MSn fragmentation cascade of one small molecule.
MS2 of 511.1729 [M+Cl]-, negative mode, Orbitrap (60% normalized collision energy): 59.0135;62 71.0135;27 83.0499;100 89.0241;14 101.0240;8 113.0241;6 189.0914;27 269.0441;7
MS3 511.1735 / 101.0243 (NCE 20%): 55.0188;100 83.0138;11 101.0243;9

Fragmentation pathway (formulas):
C25H32ClO9-, minus C21H27ClO6 gives C4H5O3-
FORMULA	C25H32O9
SMILES	OC1C(OC(CCc2ccc(O)cc2)CC(=O)CCc2ccc(O)cc2)OC(CO)C(O)C1O
NAME	1,7-bis(4-hydroxyphenyl)-5-[(2R,3R,4S,5S,6R)-3,4,5-trihydroxy-6-(hydroxymethyl)oxan-2-yl]oxyheptan-3-one
